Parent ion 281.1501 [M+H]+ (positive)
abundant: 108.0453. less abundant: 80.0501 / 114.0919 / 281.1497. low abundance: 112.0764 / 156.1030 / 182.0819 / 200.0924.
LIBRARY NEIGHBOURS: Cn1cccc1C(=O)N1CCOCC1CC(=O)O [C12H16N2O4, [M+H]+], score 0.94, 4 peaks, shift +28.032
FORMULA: C14H20N2O4
FRAGMENTS: 114.0919 C6H12NO+; 108.0453 C6H6NO+; 80.0501 C5H6N+
GROUPS: carboxylic acid; amide
SMILES: Cn1cccc1C(=O)N(CCC(=O)O)CC1CCCO1
INSTRUMENT: Bruker timsTOF Pro 2
COLLISION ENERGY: stepped 20/40/60 eV
CCS: 160.6
